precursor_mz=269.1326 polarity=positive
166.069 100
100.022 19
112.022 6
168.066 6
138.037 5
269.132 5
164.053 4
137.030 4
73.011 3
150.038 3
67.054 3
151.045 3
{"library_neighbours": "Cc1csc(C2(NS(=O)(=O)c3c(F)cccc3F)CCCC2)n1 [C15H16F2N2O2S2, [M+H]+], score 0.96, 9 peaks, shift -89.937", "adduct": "[M+H]+", "neutral_mass": "268.1245", "candidate_formulas": "C21H16 (+0.5 ppm), C13H20N2O2S (+2.9 ppm), C18H17FO (-3.8 ppm), C9H20N2O7 (-6.4 ppm); 19 CHNOPSFCl formulas within 10 ppm", "formula": "C13H20N2O2S", "smiles": "C1(NC(=O)COCC)(c2nc(C)cs2)CCCC1", "instrument": "Bruker timsTOF Pro 2", "collision_energy": "stepped 20/40/60 eV", "ccs": "160.0"}
